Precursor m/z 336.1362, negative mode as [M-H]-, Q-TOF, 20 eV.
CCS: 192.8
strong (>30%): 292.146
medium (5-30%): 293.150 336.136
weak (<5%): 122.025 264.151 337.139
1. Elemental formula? C19H19N3O3
2. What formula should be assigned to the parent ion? C19H18N3O3-
3. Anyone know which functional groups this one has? carboxylic acid, amide, aniline nitrogen, benzene ring, pyridine
4. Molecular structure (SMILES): O=C(O)c1ccc(C(=O)N2CCN(CC3CC3)c3ccccc32)nc1
